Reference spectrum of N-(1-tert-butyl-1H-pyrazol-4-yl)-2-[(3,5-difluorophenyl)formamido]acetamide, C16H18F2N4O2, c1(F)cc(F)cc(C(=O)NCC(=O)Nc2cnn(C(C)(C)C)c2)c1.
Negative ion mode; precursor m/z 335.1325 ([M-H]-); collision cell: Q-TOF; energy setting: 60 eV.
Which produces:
mz[152.0311] = 0.05; mz[132.0250] = 0.10; mz[113.0213] = 0.56; mz[112.0199] = 0.05; mz[108.0206] = 0.28; mz[93.0150] = 1.00
mz[81.0333] = 0.22; mz[73.0084] = 0.24
